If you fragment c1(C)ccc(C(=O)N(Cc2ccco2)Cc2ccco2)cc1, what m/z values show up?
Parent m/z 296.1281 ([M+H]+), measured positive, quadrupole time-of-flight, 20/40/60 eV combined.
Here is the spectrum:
strong (>30%): 81.034 119.050
medium (5-30%): 91.055 148.076
weak (<5%): 228.103
Collision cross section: 167.0
